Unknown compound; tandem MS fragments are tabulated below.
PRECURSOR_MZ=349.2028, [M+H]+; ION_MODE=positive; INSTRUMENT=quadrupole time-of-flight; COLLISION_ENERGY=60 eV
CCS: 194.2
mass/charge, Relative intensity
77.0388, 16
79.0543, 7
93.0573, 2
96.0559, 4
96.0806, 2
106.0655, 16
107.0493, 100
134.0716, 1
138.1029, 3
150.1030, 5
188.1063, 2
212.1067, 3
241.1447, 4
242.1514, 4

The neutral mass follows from [M+H]+ as 349.2028 - 1.0073 = 348.1955 Da.
Of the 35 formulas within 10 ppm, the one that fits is C21H24N4O (+1.5 ppm, RDBE 12).
Peak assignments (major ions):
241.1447 C14H17N4+, loss of C7H8O
212.1067 C14H14NO+, loss of C7H11N3
150.1030 C8H12N3+, loss of C13H13NO
107.0493 C7H7O+, loss of C14H18N4
106.0655 C7H8N+, loss of C14H17N3O
96.0559 C4H6N3+, loss of C17H19NO
79.0543 C6H7+, loss of C15H18N4O
77.0388 C6H5+, loss of C15H20N4O; phenyl
The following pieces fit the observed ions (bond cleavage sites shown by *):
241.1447 *Nc1ccc(Cc2nnc3n2CCCCC3)cc1
212.1067 *Cc1ccc(NCc2cccc(O)c2)cc1
150.1030 *Cc1nnc2n1CCCCC2
107.0493 *Cc1cccc(O)c1
The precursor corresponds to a C21H24N4O species with structure c1cc(NCc2cccc(O)c2)ccc1Cc1nnc2n1CCCCC2.
